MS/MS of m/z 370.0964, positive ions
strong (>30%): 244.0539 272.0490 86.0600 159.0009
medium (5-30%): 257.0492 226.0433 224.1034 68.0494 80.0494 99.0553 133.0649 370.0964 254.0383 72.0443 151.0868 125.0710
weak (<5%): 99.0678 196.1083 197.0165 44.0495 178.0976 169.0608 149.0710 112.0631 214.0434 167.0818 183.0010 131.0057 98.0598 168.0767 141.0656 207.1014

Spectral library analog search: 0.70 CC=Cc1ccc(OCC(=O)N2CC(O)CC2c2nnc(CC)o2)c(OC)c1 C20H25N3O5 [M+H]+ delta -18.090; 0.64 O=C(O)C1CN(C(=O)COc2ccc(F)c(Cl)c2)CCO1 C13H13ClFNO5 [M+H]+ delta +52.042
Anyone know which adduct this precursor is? [M+H]+
Formulas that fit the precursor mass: C16H17ClFN3O4 (-0.1 ppm), C10H9F6N9 (+1.7 ppm), C18H21Cl2NO3 (-2.0 ppm), C25H11N3O (-2.9 ppm), C10H21F2NO9S (-3.8 ppm); 60 CHNOPSFCl formulas within 5 ppm
Which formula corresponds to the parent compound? C16H17ClFN3O4
Which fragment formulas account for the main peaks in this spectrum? 272.0490 C12H12ClFNO3+; 244.0539 C11H12ClFNO2+; 226.0433 C11H10ClFNO+; 224.1034 C10H14N3O3+; 159.0009 C7H5ClFO+; 86.0600 C4H8NO+; 80.0494 C5H6N+; 68.0494 C4H6N+
Which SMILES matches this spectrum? CCc1nnc(C2CC(O)CN2C(=O)COc2ccc(F)c(Cl)c2)o1
Instrument: Orbitrap ID-X
Which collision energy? NCE 30
